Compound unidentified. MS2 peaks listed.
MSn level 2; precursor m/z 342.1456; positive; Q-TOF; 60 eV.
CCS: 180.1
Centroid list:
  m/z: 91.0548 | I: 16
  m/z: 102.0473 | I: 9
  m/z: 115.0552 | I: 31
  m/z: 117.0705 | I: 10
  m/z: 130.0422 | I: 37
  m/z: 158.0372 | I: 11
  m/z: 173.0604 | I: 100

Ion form [M+H]+; neutral M computed as 342.1456 - 1.0073 = 341.1383.
There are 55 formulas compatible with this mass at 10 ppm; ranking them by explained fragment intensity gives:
C11H19N9O2S +0.2 ppm, 100%
C18H19N3O4 +2.2 ppm, 100%
C18H20ClN5 -7.0 ppm, 100%
Fragment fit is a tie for C18H19N3O4 and C18H20ClN5. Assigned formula C18H19N3O4 (+2.2 ppm, RDBE 11).
Assign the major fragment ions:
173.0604 C11H9O2+, loss of C7H11N3O2
117.0705 C9H9+, loss of C9H11N3O4
115.0552 C9H7+, loss of C9H13N3O4
102.0473 C8H6+, loss of C10H14N3O4
91.0548 C7H7+, loss of C11H13N3O4; benzyl/tropylium
Substructure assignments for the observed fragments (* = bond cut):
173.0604 *C(=O)c1coc2ccc(CC)cc12
Answer: 4-(5-ethyl-1-benzofuran-3-carbonyl)-3-(5-methyl-1,2,4-oxadiazol-3-yl)morpholine; C18H19N3O4; c1cc(CC)cc2c(C(=O)N3CCOCC3c3noc(C)n3)coc12
